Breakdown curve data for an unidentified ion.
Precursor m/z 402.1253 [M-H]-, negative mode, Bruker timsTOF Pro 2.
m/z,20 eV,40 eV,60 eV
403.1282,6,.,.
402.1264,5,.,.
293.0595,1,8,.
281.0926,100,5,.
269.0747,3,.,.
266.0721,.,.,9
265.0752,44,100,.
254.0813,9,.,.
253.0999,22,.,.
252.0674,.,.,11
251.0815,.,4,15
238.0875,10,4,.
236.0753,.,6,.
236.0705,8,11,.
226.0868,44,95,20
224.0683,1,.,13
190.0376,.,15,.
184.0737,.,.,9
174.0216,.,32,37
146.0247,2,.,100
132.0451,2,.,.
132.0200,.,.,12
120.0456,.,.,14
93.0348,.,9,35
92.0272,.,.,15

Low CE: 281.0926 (C16H13N2O3-) most intense. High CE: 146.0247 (C8H4NO2-) most intense.
Annotate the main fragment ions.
281.0926 C16H13N2O3-, 251.0815 C15H11N2O2-, 238.0875 C15H12NO2-, 236.0705 C15H10NO2-, 226.0868 C14H12NO2-, 146.0247 C8H4NO2-, 120.0456 C7H6NO-, 93.0348 C6H5O-
Provide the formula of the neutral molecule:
C23H18FN3O3
Predicted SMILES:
O=C(NCc1ccccc1)c1cccc(OCc2nc(-c3ccc(F)cc3)no2)c1
Common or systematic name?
N-benzyl-3-{[3-(4-fluorophenyl)-1,2,4-oxadiazol-5-yl]methoxy}benzamide
